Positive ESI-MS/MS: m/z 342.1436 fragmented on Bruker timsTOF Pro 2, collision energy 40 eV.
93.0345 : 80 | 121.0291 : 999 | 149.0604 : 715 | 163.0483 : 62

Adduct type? [M+H]+. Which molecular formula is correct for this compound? C16H18F3N3O2. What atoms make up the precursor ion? C16H19F3N3O2+. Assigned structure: CCOc1ccc(C(=O)N(C)Cc2nccn2CC(F)(F)F)cc1.
